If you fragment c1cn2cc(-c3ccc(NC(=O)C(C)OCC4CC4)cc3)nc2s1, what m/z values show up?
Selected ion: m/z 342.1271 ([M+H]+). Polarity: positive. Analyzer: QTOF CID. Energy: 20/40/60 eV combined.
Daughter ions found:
109.076, 5 | 162.067, 4 | 173.030, 7 | 200.041, 36 = C11H8N2S+ | 215.052, 6 | 216.059, 5 = C11H10N3S+ | 242.075, 74 = C13H12N3S+ | 244.069, 5 | 342.128, 100 = C18H20N3O2S+
CCS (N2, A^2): 193.8
